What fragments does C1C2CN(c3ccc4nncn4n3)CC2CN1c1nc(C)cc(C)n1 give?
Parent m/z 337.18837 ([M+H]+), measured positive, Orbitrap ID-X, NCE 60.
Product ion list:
n,m/e,I(rel) [%],annotation
1,44.04949,10,C2H6N+
2,80.04936,6,C5H6N+
3,82.06504,15,C5H8N+
4,94.06505,6,C6H8N+
5,107.06033,6,C6H7N2+
6,109.07596,21,C6H9N2+
7,121.05084,56,C5H5N4+
8,124.08688,10,C6H10N3+
9,125.07088,9,
10,136.08691,57,C7H10N3+
11,138.10256,7,C7H12N3+
12,148.06176,19,C6H6N5+
13,148.08685,7,C8H10N3+
14,150.10259,100,C8H12N3+
15,162.07744,23,C7H8N5+
16,174.10274,37,C10H12N3+
17,186.10268,15,C11H12N3+
18,188.11835,32,C11H14N3+
19,202.13401,6,C12H16N3+
20,337.18848,20,C17H21N8+
